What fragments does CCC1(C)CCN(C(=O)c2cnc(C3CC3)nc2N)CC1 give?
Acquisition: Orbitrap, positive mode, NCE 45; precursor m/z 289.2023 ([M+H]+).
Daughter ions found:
164.0818:100[C8H10N3O+] 289.2027:36[C16H25N4O+] 162.0662:33[C8H8N3O+] 128.1432:31[C8H18N+] 95.0238:30 97.0396:15 126.1278:9[C8H16N+] 68.0494:8[C4H6N+]
